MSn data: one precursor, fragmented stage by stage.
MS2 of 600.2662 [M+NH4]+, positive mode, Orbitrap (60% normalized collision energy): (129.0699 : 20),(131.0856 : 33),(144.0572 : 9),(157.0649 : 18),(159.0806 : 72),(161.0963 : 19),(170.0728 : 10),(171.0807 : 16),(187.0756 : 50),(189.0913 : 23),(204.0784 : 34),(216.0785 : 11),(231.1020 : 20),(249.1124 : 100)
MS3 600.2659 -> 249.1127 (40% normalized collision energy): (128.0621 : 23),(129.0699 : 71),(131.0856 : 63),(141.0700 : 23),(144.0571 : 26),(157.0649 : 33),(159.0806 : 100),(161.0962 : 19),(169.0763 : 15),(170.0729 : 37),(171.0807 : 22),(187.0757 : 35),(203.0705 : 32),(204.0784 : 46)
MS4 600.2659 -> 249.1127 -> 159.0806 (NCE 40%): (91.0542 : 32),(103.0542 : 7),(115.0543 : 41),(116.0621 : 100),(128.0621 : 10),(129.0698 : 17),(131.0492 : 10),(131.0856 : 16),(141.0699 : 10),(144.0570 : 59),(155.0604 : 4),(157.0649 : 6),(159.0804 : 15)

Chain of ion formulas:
C28H42NO13+ -(C14H25NO9)-> C14H17O4+ -(C3H6O3)-> C11H11O+
Molecular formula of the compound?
C28H38O13
Candidate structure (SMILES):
COc1cc(C2c3cc(OC)c(OC4OC(CO)C(O)C(O)C4O)c(OC)c3CC(CO)C2CO)cc(OC)c1O
